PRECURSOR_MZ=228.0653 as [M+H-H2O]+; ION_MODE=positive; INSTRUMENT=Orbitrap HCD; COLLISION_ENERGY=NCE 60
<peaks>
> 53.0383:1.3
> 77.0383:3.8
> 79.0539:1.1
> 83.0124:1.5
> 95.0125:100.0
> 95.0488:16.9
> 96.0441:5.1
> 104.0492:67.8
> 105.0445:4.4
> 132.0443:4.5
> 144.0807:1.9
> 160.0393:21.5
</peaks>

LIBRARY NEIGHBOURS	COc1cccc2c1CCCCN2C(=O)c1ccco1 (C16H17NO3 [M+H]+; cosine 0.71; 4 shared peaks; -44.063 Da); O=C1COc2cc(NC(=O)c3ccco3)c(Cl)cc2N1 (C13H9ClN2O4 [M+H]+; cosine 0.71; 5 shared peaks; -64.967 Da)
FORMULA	C13H11NO4
PRECURSOR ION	C13H10NO3+
FRAGMENTS	160.0393 C9H6NO2+, 132.0443 C8H6NO+, 104.0492 C7H6N+, 95.0488 C6H7O+, 95.0125 C5H3O2+
DIAGNOSTIC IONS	77.0383 = phenyl
NAME	2-(furan-2-amido)-3-methylbenzoic acid
SMILES	Cc1cccc(C(=O)O)c1NC(=O)c1ccco1
